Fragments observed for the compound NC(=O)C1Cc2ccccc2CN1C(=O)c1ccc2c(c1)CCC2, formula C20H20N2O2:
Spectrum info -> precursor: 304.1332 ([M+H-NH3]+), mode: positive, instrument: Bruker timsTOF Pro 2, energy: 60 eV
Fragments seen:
91.055 40
115.055 100
117.071 79
135.081 3
145.065 64
Ion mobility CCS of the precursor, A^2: 173.4
